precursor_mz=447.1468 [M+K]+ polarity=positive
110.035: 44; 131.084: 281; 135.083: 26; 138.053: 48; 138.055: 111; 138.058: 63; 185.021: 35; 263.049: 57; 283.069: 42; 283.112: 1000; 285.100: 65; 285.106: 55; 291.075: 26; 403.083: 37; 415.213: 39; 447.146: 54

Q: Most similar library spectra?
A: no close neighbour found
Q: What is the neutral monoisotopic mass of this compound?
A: 408.1831
Q: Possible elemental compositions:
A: C19H28N4O4S (+1.3 ppm), C18H31Cl2FN4O (-5.5 ppm), C22H30ClFN2S (+8.4 ppm), C18H27F3N2O5 (-8.7 ppm); 117 CHNOPSFCl formulas within 10 ppm
Q: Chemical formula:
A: C19H28N4O4S
Q: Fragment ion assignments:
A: 403.083 C16H20KN4O4S+; 283.112 C13H19N2O3S+; 110.035 C4H4N3O+
Q: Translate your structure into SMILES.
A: N1(Cc2noc(C(C)(C)C)n2)CCN(S(=O)(=O)c2ccc(OCC)cc2)CC1
Q: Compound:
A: 1-[(5-tert-butyl-1,2,4-oxadiazol-3-yl)methyl]-4-(4-ethoxybenzenesulfonyl)piperazine
Q: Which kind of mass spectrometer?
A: Bruker timsTOF Pro 2
Q: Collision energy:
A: stepped 20/40/60 eV
Q: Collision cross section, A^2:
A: 212.4
